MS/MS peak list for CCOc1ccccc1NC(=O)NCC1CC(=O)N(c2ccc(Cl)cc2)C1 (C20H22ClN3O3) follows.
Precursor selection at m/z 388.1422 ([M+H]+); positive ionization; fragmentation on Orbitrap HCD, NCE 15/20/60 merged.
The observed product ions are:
# INTENSE
109.0525	110.0603	138.0911
# MODERATE
92.0497	98.0603	225.0790	251.0583	388.1417
# FAINT
55.0180	55.0544	121.0652	136.0397	140.0267	208.0538
